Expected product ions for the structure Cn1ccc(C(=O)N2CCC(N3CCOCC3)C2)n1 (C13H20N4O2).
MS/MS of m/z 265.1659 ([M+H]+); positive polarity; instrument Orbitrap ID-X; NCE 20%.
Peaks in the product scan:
178.0974:100 265.1658:92 127.0501:29 237.1346:29 109.0397:16 140.1069:4
